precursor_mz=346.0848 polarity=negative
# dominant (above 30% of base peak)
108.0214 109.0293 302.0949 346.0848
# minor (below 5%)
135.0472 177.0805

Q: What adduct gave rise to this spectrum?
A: [M-H]-
Q: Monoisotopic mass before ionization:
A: 347.0924
Q: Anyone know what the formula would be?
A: C18H18ClNO4
Q: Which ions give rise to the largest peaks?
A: 302.0949 C17H17ClNO2-, 109.0293 C6H5O2-
Q: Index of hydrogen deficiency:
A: 10
Q: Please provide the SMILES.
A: CN(Cc1c(Cl)cccc1C(=O)O)CC1COc2ccccc2O1
Q: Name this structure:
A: 3-chloro-2-({[(2,3-dihydro-1,4-benzodioxin-2-yl)methyl](methyl)amino}methyl)benzoic acid
Q: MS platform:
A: Bruker timsTOF Pro 2
Q: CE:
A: 20 eV
Q: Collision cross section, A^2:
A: 259.4
